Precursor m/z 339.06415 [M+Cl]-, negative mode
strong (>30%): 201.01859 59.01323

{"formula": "C16H16O6", "class": "Phenylpropanoids and polyketides > Coumarins and derivatives", "np_class": "Shikimates and Phenylpropanoids; Coumarins", "smiles": "CC(C)(O)C(O)COc1c2ccoc2cc2oc(=O)ccc12", "name": "Oxypeucedanin", "instrument": "Orbitrap ID-X", "collision_energy": "60% (normalized)"}
